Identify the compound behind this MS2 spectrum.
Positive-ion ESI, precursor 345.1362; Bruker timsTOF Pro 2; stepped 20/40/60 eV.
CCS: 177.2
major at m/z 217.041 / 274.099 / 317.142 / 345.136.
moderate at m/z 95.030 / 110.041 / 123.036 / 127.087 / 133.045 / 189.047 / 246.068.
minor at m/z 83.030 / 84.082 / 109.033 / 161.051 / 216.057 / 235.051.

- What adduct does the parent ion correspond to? [M+H]+
- Neutral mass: 344.1285
- Formula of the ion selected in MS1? C17H18FN4O3+
- Which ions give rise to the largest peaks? 317.142 C16H18FN4O2+; 274.099 C14H13FN3O2+; 246.068 C12H9FN3O2+; 217.041 C11H6FN2O2+; 216.057 C11H7FN3O+; 189.047 C10H6FN2O+; 127.087 C6H11N2O+; 95.030 C6H4F+
- Give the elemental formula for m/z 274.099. C14H13FN3O2+
- Determine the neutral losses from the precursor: CO (carbon monoxide) to 317.142
- Elemental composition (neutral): C17H17FN4O3
- Total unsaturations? 11
- What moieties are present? amide, lactam, benzene ring, aryl fluoride
- 2D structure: CC1C(=O)NCCCN1C(=O)c1ccc(=O)n(-c2ccc(F)cc2)n1
